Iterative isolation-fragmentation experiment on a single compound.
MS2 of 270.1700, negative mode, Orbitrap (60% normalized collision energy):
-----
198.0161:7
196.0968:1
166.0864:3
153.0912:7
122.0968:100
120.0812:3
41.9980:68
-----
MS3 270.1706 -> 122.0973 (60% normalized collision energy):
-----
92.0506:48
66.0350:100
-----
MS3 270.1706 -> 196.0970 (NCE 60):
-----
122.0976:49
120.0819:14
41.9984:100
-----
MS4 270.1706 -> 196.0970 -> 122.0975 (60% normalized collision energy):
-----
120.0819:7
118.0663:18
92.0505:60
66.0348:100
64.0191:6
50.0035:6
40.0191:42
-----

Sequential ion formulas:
C14H24NO4- -(C6H12O4)-> C8H12N-
C14H24NO4- -(C4H10O)-> C10H14NO3- -(C2H2O3)-> C8H12N-
- Ionized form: [M-H]-
- Elemental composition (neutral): C14H25NO4
- Structure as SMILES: CC(C)(C)OC(=O)NC(CC1CCCCC1)C(=O)O
- Name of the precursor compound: Boc-dl-cha-oh
